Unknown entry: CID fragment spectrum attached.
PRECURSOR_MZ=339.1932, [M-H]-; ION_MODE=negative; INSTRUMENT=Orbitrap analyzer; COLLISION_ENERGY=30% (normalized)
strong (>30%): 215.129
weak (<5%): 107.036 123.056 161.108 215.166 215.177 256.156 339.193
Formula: C18H24N6O
Name: N-[1-(4,6-dimethylpyrimidin-2-yl)-4-cyanopyrazol-5-yl]-2-propylpentanamide
Smiles: CCCC(CCC)C(=O)Nc1c(C#N)cnn1-c1nc(C)cc(C)n1
